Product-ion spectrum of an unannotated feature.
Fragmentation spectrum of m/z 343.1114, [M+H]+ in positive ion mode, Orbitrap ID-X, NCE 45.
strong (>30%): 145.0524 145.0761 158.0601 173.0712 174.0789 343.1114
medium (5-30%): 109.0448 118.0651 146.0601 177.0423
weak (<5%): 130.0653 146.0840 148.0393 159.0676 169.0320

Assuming [M+H]+, what neutral mass results? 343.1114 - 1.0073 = 342.1041 Da.
formula_candidates=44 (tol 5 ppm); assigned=C18H18N2O3S; error=+0.9 ppm; rdbe=11
MS2 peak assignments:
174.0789 C10H10N2O+, loss of C8H9O2S
173.0712 C10H9N2O+, loss of C8H10O2S
158.0601 C10H8NO+, loss of C8H11NO2S
146.0601 C9H8NO+, loss of C9H11NO2S
145.0761 C9H9N2+, loss of C9H10O3S
145.0524 C9H7NO+, loss of C9H12NO2S
118.0651 C8H8N+, loss of C10H11NO3S
Which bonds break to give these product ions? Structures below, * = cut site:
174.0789 *NCc1ccc(-c2ccco2)nc1
173.0712 *NCc1ccc(-c2ccco2)nc1
158.0601 *Cc1ccc(-c2ccco2)nc1
146.0601 *c1ccc(-c2ccco2)nc1
The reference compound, Cc1ccc(C)c(S(=O)(=O)NCc2ccc(-c3ccco3)nc2)c1, has the formula C18H18N2O3S.
